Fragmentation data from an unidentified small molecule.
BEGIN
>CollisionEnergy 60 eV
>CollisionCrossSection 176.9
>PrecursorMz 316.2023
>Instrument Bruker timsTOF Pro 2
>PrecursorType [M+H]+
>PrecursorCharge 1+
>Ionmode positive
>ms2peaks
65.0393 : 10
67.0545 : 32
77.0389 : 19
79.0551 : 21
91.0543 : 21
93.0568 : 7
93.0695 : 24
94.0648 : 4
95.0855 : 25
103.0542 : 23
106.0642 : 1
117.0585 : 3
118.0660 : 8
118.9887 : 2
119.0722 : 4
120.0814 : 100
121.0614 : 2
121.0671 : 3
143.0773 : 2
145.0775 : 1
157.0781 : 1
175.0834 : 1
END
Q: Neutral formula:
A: C18H25N3O2
Q: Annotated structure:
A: CC(=O)Nc1ccc(CCNC(=O)NC(C2CC2)C2CC2)cc1
Q: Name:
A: N-[4-(2-{[(dicyclopropylmethyl)carbamoyl]amino}ethyl)phenyl]acetamide
